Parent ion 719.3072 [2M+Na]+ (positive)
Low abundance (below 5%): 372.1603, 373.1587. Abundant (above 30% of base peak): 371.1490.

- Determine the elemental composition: C20H20N4O2
- Key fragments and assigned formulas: 371.1490 C20H20N4NaO2+
- Instrument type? Bruker timsTOF Pro 2
- CE: 20 eV
- Collision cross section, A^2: 260.6
